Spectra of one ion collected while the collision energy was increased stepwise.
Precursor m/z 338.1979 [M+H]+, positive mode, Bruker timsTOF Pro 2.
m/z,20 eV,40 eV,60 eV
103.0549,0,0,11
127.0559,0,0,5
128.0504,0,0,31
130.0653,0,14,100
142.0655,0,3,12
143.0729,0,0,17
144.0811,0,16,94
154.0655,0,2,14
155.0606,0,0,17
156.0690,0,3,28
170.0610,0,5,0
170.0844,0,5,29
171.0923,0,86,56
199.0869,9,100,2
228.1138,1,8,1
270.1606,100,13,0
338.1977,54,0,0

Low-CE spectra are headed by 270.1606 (C16H20N3O+); high-CE spectra are headed by 130.0653 (C9H8N+).
Question: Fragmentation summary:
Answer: 270.1606 C16H20N3O+; 199.0869 C12H11N2O+; 171.0923 C11H11N2+; 170.0844 C11H10N2+; 156.0690 C10H8N2+; 155.0606 C10H7N2+; 154.0655 C11H8N+; 142.0655 C10H8N+
Question: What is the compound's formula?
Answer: C19H23N5O
Question: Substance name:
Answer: 2-(dimethylamino)-N-[3-(1H-imidazol-1-yl)-2-methylpropyl]quinoline-4-carboxamide
Question: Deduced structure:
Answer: CC(CNC(=O)c1cc(N(C)C)nc2ccccc12)Cn1ccnc1
